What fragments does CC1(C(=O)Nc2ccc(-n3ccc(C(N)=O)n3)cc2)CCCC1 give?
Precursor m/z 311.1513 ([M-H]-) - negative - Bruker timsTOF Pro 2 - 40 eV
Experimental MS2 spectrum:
mz        Height    label
-----------------------------
133.041   4
157.065   86        C11H9O-
184.052   81        C10H6N3O-
201.079   18        C10H9N4O-
217.135   8
227.120   9
268.146   92        C16H18N3O-
311.153   100       C17H19N4O2-
